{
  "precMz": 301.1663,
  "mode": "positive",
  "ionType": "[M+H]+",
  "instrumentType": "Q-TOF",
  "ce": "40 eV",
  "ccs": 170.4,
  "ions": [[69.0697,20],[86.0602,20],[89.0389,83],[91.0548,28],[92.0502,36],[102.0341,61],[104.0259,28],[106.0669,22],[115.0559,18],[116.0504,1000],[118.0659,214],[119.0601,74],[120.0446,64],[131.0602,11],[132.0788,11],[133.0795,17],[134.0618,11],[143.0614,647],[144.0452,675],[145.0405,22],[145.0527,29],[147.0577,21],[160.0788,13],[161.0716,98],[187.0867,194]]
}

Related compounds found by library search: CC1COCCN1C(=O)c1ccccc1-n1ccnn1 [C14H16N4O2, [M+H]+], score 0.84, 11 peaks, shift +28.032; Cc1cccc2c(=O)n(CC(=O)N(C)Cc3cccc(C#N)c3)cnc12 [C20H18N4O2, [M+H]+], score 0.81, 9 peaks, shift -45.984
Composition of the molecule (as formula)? C16H20N4O2
Give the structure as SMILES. O=C(NCCOC1CCCC1)c1ccccc1-n1ccnn1
